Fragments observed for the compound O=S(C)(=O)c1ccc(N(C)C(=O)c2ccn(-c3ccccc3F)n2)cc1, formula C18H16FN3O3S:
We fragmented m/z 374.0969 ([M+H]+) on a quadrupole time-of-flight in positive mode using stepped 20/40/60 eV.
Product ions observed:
**Tall (above 30% of base peak)** 189.047 [C10H6FN2O+]
**Medium (5-30%)** 160.044, 134.040
**Short (below 5%)** 374.098 [C18H17FN3O3S+], 141.045, 107.030
CCS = 190.4
